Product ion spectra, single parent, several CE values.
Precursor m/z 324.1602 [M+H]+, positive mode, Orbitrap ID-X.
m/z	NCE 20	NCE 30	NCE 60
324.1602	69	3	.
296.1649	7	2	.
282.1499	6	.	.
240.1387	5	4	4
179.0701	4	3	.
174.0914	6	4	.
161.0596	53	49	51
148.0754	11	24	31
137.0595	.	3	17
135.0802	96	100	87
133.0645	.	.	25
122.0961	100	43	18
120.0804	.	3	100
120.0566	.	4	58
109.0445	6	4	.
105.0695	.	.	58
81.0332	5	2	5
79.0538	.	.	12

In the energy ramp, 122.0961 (C8H12N+) starts as the base peak and 120.0804 (C8H10N+) ends as it.
Determine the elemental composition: C20H21NO3
Predicted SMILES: COc1ccc(C2CC(=O)N(c3ccc(C)cc3C)C(=O)C2)cc1
